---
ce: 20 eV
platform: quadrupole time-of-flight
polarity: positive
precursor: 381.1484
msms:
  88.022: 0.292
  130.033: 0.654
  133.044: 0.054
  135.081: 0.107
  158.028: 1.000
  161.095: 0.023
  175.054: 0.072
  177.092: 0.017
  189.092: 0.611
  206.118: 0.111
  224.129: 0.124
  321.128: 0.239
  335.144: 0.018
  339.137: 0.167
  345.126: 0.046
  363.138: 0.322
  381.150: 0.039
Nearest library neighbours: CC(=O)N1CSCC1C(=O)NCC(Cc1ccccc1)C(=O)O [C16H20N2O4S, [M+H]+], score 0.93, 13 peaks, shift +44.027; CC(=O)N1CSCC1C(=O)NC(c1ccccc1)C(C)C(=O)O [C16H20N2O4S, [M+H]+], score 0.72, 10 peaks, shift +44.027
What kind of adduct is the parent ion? [M+H]+
What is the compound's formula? C18H24N2O5S
What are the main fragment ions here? 189.092 C12H13O2+, 158.028 C6H8NO2S+, 130.033 C5H8NOS+
Q: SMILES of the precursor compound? CCOc1ccc(CC(CNC(=O)C2CSCN2C(C)=O)C(=O)O)cc1
Structure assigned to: 3-[(3-acetyl-1,3-thiazolidin-4-yl)formamido]-2-[(4-ethoxyphenyl)methyl]propanoic acid
